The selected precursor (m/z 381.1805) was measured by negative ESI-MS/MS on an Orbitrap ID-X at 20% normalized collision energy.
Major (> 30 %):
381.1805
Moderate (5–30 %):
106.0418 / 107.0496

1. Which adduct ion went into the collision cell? [M-H]-
2. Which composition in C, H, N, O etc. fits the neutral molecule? C22H26N2O4
3. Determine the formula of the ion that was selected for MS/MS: C22H25N2O4-
4. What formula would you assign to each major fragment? 107.0496 C7H7O-, 106.0418 C7H6O-
5. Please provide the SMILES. CCOc1ccc(CC(=O)Nc2ccc(N3CCCCC3=O)c(OC)c2)cc1
